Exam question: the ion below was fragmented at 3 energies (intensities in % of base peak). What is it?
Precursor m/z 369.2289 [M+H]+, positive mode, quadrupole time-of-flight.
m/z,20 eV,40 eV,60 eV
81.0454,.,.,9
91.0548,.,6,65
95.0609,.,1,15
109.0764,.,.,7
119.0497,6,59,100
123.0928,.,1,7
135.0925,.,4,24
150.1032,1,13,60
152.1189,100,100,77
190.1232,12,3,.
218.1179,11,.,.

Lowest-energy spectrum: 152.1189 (C8H14N3+) on top. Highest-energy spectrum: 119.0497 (C8H7O+) on top.
What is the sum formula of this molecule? C21H28N4O2
Enter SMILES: Cc1ccccc1C(=O)NC(C(=O)N1CCC(c2ccn[nH]2)CC1)C(C)C
